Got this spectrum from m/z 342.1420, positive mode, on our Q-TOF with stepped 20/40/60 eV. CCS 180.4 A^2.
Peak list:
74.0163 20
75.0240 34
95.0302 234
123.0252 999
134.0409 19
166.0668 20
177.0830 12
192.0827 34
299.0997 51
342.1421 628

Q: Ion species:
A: [M+H]+
Q: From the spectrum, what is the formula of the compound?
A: C19H17F2N3O
Q: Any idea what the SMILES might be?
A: N#Cc1ccc(F)cc1CN1CCN(C(=O)c2ccccc2F)CC1
